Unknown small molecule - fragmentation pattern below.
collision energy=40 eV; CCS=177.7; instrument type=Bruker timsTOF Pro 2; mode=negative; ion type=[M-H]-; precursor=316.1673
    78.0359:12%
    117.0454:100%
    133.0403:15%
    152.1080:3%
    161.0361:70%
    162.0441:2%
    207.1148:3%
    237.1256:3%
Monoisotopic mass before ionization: 317.1739
Q: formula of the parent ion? C17H22N3O3-
MS2 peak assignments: 161.0361 C8H5N2O2-; 133.0403 C7H5N2O-; 117.0454 C7H5N2-
Which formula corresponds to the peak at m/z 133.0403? C7H5N2O-
m/z 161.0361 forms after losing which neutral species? C9H17NO
Neutral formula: C17H23N3O3
Index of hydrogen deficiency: 8
Substructure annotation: amide; pyridine; pyrrolidine
SMILES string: O=C(NCC(=O)N1CCCC1C1CCOCC1)c1cccnc1
